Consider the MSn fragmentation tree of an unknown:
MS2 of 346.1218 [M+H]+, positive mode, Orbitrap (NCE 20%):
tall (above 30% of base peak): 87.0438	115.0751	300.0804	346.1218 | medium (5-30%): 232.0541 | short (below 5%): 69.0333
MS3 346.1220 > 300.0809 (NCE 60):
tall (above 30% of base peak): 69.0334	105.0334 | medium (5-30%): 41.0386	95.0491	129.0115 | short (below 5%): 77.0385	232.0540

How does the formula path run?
C17H20N3O3S+ -(C2H6O)-> C15H14N3O2S+
FORMULA	C17H19N3O3S
SMILES	CCOC(=O)CCCSc1ccc(NC(=O)c2ccccc2)nn1
